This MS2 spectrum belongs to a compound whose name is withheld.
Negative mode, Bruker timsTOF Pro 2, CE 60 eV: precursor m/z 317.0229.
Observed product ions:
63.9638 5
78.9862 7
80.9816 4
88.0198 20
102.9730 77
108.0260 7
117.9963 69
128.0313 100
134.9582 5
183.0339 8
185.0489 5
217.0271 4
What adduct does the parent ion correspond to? [M-H]-. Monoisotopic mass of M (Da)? 318.0308. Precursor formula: C12H11F2N2O2S2-. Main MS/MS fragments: 128.0313 C6H4F2N-, 108.0260 C6H3FN-, 88.0198 C6H2N-, 78.9862 CH3O2S-, 63.9638 O2S-. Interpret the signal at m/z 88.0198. C6H2N-. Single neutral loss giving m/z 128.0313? C6H7NO2S2. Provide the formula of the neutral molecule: C12H12F2N2O2S2. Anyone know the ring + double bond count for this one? 7. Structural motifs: aniline nitrogen; benzene ring; thiazole; aryl fluoride. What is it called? 2,6-difluoro-N-{[2-(methanesulfonylmethyl)-1,3-thiazol-4-yl]methyl}aniline. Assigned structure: CS(=O)(=O)Cc1nc(CNc2c(F)cccc2F)cs1.
